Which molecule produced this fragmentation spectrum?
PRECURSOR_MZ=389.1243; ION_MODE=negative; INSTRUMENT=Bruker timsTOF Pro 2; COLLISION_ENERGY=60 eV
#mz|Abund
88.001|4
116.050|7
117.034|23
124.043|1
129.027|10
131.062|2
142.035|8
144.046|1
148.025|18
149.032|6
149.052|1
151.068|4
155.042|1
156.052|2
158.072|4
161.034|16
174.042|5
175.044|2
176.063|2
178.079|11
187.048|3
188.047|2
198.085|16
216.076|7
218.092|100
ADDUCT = [M-H]-
NEUTRAL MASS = 390.1304
FORMULA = C19H17F3N4O2
SMILES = O=C(c1ocnc1-c1ccccc1)N1CCCC(c2ncc(C(F)(F)F)[nH]2)C1
NAME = 1-(4-phenyl-1,3-oxazole-5-carbonyl)-3-[5-(trifluoromethyl)-1H-imidazol-2-yl]piperidine
